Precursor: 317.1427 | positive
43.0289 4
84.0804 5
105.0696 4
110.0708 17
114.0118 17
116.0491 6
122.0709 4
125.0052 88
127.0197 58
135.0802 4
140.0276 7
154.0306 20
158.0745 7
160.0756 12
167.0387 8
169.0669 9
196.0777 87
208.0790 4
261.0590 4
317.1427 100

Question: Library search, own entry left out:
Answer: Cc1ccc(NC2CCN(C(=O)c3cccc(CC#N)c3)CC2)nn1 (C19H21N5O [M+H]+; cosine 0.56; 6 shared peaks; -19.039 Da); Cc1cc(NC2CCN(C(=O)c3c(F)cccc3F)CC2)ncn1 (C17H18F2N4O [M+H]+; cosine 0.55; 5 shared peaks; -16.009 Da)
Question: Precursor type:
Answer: [M+H]+
Question: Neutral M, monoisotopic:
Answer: 316.1358
Question: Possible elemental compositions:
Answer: C16H20N4OS (-1.1 ppm), C17H26Cl2O (-2.0 ppm), C17H21N2O2P (+4.3 ppm); 21 CHNOPSFCl formulas within 5 ppm
Question: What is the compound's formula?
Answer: C16H20N4OS
Question: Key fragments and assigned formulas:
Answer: 196.0777 C8H12N4S+; 167.0387 C6H7N4S+; 154.0306 C5H6N4S+
Question: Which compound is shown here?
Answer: 3-butyl-6-[(3,4-dimethylphenoxy)methyl][1,2,4]triazolo[3,4-b][1,3,4]thiadiazole
Question: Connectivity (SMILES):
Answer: CCCCc1nnc2sc(COc3ccc(C)c(C)c3)nn12
Question: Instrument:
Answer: Orbitrap ID-X
Question: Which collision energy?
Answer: NCE 20/30/45/60 merged
